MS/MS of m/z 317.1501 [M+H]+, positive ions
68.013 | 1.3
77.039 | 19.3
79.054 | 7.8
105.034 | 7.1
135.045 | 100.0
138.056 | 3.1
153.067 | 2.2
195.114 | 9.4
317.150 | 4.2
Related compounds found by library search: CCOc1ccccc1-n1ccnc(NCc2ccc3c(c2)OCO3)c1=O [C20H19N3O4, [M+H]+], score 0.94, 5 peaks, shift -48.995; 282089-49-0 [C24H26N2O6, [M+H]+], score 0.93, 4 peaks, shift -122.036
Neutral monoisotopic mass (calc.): 316.1423
Candidate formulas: C10H26ClN4O3P (-0.9 ppm), C17H20N2O4 (+1.6 ppm), C10H17FN8O3 (+6.5 ppm), C12H18F2N6O2 (-9.8 ppm); 46 CHNOPSFCl formulas within 10 ppm
Give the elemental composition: C17H20N2O4
Molecular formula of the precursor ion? C17H21N2O4+
Which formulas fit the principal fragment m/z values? 195.114 C10H15N2O2+, 138.056 C7H8NO2+, 135.045 C8H7O2+, 105.034 C7H5O+, 79.054 C6H7+, 77.039 C6H5+
Are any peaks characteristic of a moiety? 77.039 = phenyl
SMILES: CCN(Cc1cccc2c1OCO2)C(=O)c1cc(C(C)C)no1
Which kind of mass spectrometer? Bruker timsTOF Pro 2
Collision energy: 20/40/60 eV combined
Collision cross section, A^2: 174.3
